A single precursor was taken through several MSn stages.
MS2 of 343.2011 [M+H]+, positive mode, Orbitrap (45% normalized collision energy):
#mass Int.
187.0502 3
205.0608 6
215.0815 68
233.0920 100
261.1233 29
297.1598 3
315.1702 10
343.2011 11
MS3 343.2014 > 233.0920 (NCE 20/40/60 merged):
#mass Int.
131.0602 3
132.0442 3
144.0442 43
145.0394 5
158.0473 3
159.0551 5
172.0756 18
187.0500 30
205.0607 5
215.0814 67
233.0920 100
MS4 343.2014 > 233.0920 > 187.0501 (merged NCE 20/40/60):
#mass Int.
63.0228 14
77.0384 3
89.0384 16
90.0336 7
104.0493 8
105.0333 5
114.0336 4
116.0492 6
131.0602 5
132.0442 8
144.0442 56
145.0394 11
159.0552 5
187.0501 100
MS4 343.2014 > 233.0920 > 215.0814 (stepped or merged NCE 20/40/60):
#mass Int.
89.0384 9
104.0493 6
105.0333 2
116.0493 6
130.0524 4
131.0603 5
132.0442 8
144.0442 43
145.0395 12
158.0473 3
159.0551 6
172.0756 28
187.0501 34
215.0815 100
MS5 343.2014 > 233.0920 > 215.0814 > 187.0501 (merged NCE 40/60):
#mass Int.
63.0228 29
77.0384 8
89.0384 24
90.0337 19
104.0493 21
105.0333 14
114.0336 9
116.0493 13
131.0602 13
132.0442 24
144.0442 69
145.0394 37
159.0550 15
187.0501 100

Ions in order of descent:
C20H27N2O3+ -(C8H14)-> C12H13N2O3+ -(C2H6O)-> C10H7N2O2+
C20H27N2O3+ -(C8H14)-> C12H13N2O3+ -(H2O)-> C12H11N2O2+ -(C2H4)-> C10H7N2O2+
Formula: C20H26N2O3
Smiles: CCOC(=O)c1cnc2ccc(OCC)cc2c1NC1CCCCC1
